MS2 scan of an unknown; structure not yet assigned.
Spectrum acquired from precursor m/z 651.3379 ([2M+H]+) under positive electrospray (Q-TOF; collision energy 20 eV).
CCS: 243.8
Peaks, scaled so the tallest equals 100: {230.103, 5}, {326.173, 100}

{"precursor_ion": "C32H39N14O2+", "formula": "C16H19N7O", "smiles": "Cc1n[nH]c(C)c1C1CCCN1C(=O)c1cnc2c(c1)nnn2C"}
